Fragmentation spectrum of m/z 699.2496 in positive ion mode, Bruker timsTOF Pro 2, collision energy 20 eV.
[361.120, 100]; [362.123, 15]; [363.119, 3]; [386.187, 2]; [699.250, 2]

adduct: [2M+Na]+
formula: C16H22N2O4S
